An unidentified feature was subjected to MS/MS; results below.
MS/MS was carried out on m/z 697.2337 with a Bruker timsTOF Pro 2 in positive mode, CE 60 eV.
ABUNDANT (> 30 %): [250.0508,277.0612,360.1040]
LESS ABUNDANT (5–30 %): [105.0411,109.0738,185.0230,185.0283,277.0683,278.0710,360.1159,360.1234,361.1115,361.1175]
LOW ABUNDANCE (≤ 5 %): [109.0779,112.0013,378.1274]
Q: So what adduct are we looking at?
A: [2M+Na]+
Q: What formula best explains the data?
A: C14H19N5O3S
Q: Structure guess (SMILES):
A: CCOc1ccc(S(=O)(=O)NC(C)c2nnnn2C2CC2)cc1
